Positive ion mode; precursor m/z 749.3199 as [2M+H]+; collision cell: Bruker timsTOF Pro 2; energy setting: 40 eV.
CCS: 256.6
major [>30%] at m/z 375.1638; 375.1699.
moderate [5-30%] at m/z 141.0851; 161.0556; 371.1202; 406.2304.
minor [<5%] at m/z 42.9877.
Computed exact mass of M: 374.1566
Elemental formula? C16H21F3N4O3
Which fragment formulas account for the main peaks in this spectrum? 375.1638 C16H22F3N4O3+
Proposed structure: COC1(C(F)(F)F)CC2CC1CC2NC(=O)N1CC(c2nc(C)no2)C1
